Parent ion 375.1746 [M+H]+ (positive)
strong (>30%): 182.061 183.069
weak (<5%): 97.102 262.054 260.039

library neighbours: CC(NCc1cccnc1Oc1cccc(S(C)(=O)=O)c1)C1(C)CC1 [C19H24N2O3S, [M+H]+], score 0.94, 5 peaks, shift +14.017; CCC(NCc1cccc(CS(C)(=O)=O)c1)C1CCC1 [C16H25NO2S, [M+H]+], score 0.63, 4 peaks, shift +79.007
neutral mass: 374.1664
candidate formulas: C20H26N2O3S (+2.4 ppm), C12H23ClN10O2 (-5.5 ppm), C13H31N2O6PS (+8.8 ppm), C17H28Cl2N4O (+8.8 ppm); 89 CHNOPSFCl formulas within 10 ppm
formula: C20H26N2O3S
fragments: 183.069 C12H9NO+; 182.061 C12H8NO+
groups: sulfone, secondary amine, benzene ring, pyridine
smiles: CC(NCc1cccnc1Oc1cccc(S(C)(=O)=O)c1)C1CCCC1
name: (1-cyclopentylethyl)({[2-(3-methanesulfonylphenoxy)pyridin-3-yl]methyl})amine
instrument: Bruker timsTOF Pro 2
collision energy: 40 eV
ccs: 187.3
